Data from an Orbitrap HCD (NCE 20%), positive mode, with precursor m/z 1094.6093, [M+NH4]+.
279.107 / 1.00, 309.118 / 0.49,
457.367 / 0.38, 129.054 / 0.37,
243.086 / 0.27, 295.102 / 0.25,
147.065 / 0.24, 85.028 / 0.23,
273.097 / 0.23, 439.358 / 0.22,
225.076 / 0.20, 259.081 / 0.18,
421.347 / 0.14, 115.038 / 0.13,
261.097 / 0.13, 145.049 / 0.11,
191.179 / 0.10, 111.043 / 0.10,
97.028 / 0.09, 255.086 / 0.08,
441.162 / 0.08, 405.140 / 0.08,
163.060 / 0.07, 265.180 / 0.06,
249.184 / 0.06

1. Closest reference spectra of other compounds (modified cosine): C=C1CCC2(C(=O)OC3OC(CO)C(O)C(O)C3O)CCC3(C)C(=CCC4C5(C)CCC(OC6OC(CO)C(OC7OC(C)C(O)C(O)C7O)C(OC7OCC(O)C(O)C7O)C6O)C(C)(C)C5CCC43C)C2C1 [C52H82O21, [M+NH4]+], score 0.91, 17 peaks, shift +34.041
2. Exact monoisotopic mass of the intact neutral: 1076.5767
3. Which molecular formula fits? C53H88O22
4. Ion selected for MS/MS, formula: C53H92NO22+
5. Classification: Lipids and lipid-like molecules > Prenol lipids > Triterpenoids
6. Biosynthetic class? Terpenoids > Triterpenoids
7. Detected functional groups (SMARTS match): alcohol; glycoside
8. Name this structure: ardisicrenoside A
9. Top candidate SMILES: CC1OC(OC2C(OC3COC(OC4CCC5(C)C(CCC6(C)C5CCC57OCC8(CCC(C)(CO)CC85)C(O)CC67C)C4(C)C)C(OC4OC(CO)C(O)C(O)C4O)C3O)OC(CO)C(O)C2O)C(O)C(O)C1O
